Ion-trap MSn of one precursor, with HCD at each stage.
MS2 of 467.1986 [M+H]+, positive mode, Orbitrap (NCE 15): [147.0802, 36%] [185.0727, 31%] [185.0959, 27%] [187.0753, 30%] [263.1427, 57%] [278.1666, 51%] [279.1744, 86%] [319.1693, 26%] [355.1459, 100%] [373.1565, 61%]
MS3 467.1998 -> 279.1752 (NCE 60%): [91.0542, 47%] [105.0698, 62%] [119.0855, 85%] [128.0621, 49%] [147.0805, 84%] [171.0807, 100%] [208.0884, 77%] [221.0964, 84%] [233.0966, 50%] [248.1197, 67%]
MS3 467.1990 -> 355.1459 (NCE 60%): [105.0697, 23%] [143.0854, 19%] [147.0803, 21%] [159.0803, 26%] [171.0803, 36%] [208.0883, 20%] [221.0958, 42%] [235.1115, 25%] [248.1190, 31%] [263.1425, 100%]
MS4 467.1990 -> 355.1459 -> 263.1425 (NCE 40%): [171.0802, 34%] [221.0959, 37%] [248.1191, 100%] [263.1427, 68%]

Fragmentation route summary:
C25H33ClFO5+ -(C8H9ClO3)-> C17H24FO2+
C25H33ClFO5+ -(C3H9FO3)-> C22H24ClO2+
{"formula": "C25H32ClFO5", "smiles": "CCC(=O)OC1(C(=O)CCl)C(C)CC2C3CCC4=CC(=O)C=CC4(C)C3(F)C(O)CC21C", "name": "Clobetasol propionate"}
